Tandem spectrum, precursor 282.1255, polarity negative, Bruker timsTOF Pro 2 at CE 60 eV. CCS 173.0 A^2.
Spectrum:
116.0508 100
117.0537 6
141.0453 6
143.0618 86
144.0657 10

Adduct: [M-H]-
Formula: C16H17N3O2
Smiles: CC1(C(=O)NCC(=O)Nc2cnc3ccccc3c2)CC1
